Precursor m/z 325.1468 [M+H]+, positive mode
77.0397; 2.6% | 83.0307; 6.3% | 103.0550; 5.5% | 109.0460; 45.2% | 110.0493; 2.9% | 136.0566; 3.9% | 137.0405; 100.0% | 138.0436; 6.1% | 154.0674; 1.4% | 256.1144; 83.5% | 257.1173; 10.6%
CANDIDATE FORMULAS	C20H21ClN2 (+0.6 ppm), C18H17FN4O (+2.7 ppm), C17H22ClFN2O (-2.9 ppm), C18H25FS2 (+4.2 ppm); 43 CHNOPSFCl formulas within 10 ppm
FORMULA	C18H17FN4O
PRECURSOR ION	C18H18FN4O+
SMILES	Cc1ccc(C(=O)NC(Cn2cncn2)c2ccccc2)cc1F
INSTRUMENT	Bruker timsTOF Pro 2
COLLISION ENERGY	20/40/60 eV combined
CCS	261.4
